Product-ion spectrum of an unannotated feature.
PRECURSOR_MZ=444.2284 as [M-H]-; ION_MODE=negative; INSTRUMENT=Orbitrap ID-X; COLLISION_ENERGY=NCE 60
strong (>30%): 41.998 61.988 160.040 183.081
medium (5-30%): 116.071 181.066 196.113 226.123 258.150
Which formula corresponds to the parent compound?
C27H31N3O3
Which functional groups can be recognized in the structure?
amide, lactam, methoxy, benzene ring, indole
Structure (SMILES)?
COCCN1C(=O)c2ccccc2C(C(=O)NCCc2c[nH]c3ccccc23)C12CCCC2
